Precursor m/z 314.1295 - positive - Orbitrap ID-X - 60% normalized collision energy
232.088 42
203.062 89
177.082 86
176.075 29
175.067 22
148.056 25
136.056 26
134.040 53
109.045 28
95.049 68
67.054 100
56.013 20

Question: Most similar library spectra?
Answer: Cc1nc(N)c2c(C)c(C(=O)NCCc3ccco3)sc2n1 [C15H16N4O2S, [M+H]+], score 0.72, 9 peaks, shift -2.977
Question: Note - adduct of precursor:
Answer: [M+H]+
Question: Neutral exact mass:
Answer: 313.1227
Question: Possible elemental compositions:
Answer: C17H16FN3O2 (-1.4 ppm), C9H18ClF2N7O (-2.3 ppm), C11H22Cl2FN5 (-4.5 ppm); 20 CHNOPSFCl formulas within 5 ppm
Question: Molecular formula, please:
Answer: C17H16FN3O2
Question: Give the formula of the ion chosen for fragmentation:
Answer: C17H17FN3O2+
Question: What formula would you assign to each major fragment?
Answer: 203.062 C11H8FN2O+; 177.082 C10H10FN2+; 67.054 C5H7+
Question: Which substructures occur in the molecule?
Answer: amide; benzene ring; furan; pyrazole; aryl fluoride
Question: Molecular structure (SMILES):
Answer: Cn1nc(-c2ccc(F)cc2)cc1C(=O)NCCc1ccoc1
